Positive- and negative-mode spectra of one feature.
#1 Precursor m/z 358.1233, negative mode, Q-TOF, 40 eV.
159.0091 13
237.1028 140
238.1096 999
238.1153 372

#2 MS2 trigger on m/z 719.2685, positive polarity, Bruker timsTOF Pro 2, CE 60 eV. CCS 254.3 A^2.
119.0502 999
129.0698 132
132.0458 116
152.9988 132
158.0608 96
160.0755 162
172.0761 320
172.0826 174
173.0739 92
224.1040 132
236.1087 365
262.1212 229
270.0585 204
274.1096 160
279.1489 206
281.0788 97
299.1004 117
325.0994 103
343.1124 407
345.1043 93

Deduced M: 359.1306 from 358.1233 as [M-H]-, 359.1306 from 719.2685 as [2M+H]+.
{"formula": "C18H21N3O3S", "fragments": "from the [2M+H]+ precursor, 270.0585 C15H12NO2S+; 132.0458 C8H6NO+; 119.0502 C8H7O+", "smiles": "c1cc(C)c(S(=O)(=O)NC2CC2)cc1NC(=O)c1cccc(CN)c1"}
